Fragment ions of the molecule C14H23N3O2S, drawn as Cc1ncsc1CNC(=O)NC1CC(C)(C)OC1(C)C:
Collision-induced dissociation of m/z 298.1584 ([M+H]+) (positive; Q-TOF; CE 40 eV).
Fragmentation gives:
# BIG PEAKS [over 30%]
155.028 [C6H7N2OS+]
# MID-SIZE PEAKS [5 to 30%]
112.022 [C5H6NS+] / 113.030 [C5H7NS+] / 100.022 [C4H6NS+]
# SMALL PEAKS [up to 5%]
298.159 [C14H24N3O2S+] / 102.038
CCS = 179.6
